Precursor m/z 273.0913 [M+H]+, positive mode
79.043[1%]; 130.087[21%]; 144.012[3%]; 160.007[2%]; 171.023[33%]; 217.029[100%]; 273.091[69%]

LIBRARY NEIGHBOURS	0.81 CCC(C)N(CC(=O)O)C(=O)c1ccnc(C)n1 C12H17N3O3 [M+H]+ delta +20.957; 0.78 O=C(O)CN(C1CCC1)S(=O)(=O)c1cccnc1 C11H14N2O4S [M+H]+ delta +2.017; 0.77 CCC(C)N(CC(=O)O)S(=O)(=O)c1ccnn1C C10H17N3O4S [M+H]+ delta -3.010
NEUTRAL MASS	272.0831
FORMULA	C11H16N2O4S
FRAGMENTS	217.029 C7H9N2O4S+; 171.023 C6H7N2O2S+; 130.087 C6H12NO2+
GROUPS	carboxylic acid, sulfonamide, pyridine
SMILES	CCC(C)N(CC(=O)O)S(=O)(=O)c1cccnc1
INSTRUMENT	Bruker timsTOF Pro 2
COLLISION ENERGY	20 eV
CCS	159.0
